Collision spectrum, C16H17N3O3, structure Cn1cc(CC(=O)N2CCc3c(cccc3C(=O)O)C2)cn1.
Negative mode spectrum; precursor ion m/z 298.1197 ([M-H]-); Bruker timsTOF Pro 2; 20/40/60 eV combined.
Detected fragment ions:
93.045 3
95.060 5
106.017 2
121.040 7
130.066 13
132.082 4
158.061 9
159.069 2
174.092 3
254.129 100
298.119 74
CCS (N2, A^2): 190.6
